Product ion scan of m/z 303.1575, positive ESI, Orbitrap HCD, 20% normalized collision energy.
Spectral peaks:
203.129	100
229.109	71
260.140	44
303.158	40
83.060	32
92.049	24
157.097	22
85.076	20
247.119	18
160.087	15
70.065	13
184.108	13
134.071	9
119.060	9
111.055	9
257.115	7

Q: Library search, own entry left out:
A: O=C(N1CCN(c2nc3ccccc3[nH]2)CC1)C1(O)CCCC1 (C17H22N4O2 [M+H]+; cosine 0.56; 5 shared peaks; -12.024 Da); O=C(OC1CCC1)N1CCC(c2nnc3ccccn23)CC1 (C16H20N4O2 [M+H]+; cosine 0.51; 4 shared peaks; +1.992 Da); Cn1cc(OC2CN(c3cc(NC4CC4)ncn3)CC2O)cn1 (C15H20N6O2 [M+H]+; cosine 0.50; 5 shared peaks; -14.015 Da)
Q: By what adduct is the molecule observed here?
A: [M+H]+
Q: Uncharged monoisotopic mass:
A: 302.1491
Q: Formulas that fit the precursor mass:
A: C11H19FN6O3 (-0.1 ppm), C8H24Cl2N8 (+0.4 ppm), C14H18N6O2 (+3.6 ppm); 12 CHNOPSFCl formulas within 5 ppm
Q: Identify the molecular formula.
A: C14H18N6O2
Q: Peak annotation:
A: 157.097 C7H13N2O2+, 111.055 C5H7N2O+, 85.076 C4H9N2+, 83.060 C4H7N2+, 70.065 C4H8N+
Q: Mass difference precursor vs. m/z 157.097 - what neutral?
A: C7H6N4
Q: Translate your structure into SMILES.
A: c1(N2CCN(C(=O)OCC)CC2)nnnn1-c1ccccc1
